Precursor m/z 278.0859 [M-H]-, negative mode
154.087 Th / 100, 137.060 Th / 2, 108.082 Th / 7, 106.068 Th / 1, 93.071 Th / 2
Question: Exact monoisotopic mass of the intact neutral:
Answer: 279.0929
Question: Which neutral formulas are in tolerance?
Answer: C12H11F2N5O (0.0 ppm), C14H17NO3S (+0.9 ppm), C10H17NO8 (-8.0 ppm), C13H20Cl2FN (-9.0 ppm); 25 CHNOPSFCl formulas within 10 ppm
Question: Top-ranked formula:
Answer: C14H17NO3S
Question: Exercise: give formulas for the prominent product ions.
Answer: 154.087 C8H12NO2-, 108.082 C7H10N-
Question: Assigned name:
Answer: 3-[2-(thiophen-3-yl)acetamido]bicyclo[2.2.1]heptane-2-carboxylic acid
Question: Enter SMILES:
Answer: O=C(Cc1ccsc1)NC1C2CCC(C2)C1C(=O)O
Question: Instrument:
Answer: Bruker timsTOF Pro 2
Question: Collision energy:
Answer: 60 eV
Question: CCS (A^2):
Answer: 167.4
